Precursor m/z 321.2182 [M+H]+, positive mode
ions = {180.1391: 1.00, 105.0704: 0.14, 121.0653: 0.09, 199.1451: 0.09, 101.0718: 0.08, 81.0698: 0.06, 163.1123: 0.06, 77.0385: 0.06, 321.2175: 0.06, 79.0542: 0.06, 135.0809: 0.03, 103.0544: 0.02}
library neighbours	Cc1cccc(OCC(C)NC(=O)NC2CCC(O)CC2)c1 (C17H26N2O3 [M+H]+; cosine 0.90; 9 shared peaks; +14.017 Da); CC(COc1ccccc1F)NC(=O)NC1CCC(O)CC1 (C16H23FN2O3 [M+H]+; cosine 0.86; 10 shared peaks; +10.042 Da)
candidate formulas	C15H29FN2O4 (-0.7 ppm), C17H33ClO3 (-2.8 ppm), C18H28N2O3 (+2.9 ppm); 15 CHNOPSFCl formulas within 10 ppm
formula	C18H28N2O3
smiles	Cc1cccc(C)c1OCC(C)NC(=O)NC1CCC(O)CC1
instrument	Bruker timsTOF Pro 2
collision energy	stepped 20/40/60 eV
ccs	185.7
